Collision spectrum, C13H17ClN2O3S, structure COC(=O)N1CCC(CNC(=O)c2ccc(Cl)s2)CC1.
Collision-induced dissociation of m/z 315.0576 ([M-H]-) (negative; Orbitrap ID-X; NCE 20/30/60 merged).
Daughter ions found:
mz,intensity
116.9567,999
80.9799,359
315.0565,113
125.0351,85
41.9980,26
